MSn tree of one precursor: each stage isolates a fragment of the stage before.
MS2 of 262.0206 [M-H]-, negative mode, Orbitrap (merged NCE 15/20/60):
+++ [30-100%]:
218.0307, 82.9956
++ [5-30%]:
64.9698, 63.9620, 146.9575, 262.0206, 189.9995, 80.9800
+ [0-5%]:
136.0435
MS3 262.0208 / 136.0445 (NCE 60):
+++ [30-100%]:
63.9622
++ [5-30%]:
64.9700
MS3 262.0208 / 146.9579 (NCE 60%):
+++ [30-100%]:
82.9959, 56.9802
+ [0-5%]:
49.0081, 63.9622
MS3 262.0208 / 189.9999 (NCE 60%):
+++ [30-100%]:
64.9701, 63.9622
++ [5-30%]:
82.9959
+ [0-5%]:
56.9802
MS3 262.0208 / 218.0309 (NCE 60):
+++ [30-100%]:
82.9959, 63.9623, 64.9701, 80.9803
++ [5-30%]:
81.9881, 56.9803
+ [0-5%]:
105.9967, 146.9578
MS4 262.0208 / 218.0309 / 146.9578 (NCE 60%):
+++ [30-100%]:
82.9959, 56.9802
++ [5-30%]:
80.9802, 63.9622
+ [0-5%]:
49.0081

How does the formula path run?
C9H12NO4S2-, minus C5H2O2S gives C4H10NO2S-
C9H12NO4S2-, minus C5H9NO2 gives C4H3O2S2-
C9H12NO4S2-, minus C3H4O2 gives C6H8NO2S2-
C9H12NO4S2-, minus CO2 gives C8H12NO2S2-, minus C4H9N gives C4H3O2S2-
Q: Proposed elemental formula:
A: C9H13NO4S2
Q: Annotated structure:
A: CCN(CC)S(=O)(=O)c1csc(C(=O)O)c1
